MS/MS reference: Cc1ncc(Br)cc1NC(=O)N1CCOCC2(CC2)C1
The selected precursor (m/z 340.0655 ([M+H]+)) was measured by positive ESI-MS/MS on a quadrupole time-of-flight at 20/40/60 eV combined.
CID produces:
strong (>30%): 212.966 [C7H6BrN2O+] 340.066 [C14H19BrN3O2+]
medium (5-30%): 128.108 [C7H14NO+] 134.048 [C7H6N2O+]
weak (<5%): 105.045 [C6H5N2+] 184.972 [C6H6BrN2+]
Collision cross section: 173.3
